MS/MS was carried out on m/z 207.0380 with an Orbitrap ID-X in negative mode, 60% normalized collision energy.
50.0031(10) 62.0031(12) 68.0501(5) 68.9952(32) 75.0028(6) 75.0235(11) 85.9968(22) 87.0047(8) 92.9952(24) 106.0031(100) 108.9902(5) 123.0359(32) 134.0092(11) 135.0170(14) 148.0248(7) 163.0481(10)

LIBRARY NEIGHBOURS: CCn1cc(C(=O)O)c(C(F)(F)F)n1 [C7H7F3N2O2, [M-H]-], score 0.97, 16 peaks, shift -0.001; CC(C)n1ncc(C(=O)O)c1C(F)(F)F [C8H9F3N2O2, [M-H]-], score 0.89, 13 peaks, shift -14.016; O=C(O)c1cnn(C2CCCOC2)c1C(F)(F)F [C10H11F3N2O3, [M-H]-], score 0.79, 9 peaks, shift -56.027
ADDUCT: [M-H]-
FORMULA: C7H7F3N2O2
FRAGMENTS: 163.0481 C6H6F3N2-; 148.0248 C5H3F3N2-; 135.0170 C4H2F3N2-; 134.0092 C4HF3N2-; 123.0359 C6H4FN2-; 68.9952 CF3-
GROUPS: carboxylic acid; pyrazole; trifluoromethyl
SMILES: CCn1ncc(C(=O)O)c1C(F)(F)F
